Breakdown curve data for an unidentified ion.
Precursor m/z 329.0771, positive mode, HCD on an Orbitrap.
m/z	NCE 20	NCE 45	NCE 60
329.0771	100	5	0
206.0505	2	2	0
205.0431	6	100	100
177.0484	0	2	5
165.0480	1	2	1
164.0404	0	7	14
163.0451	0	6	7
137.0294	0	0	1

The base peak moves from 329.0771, C17H17N2OS2+, at the lowest energy to 205.0431, C10H9N2OS+, at the highest.
adduct: [M+H]+
fragments: 205.0431 C10H9N2OS+; 164.0404 C8H8N2S+
formula: C17H16N2OS2
smiles: Cc1ccc(SCC(=O)Nc2ccc3nc(C)sc3c2)cc1
